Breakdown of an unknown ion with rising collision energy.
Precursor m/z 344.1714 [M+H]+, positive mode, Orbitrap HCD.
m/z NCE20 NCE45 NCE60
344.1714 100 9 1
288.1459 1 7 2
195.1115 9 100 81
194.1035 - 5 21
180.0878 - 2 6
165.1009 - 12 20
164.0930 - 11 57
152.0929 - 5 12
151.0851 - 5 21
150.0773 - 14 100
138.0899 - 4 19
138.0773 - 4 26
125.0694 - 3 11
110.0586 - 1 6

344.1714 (C17H22N5O3+) rules the low-energy spectrum, and 150.0773 (C6H8N5+) rules the high-energy one.
Which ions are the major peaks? 195.1115 C8H13N5O+; 194.1035 C8H12N5O+; 165.1009 C7H11N5+; 164.0930 C7H10N5+; 152.0929 C6H10N5+; 151.0851 C6H9N5+; 150.0773 C6H8N5+; 138.0899 C6H10N4+
Give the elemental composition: C17H21N5O3
State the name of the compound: 1-(4-{[4-amino-6-(morpholin-4-yl)-1,3,5-triazin-2-yl]methoxy}phenyl)propan-1-one
Structure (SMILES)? CCC(=O)c1ccc(OCc2nc(N)nc(N3CCOCC3)n2)cc1
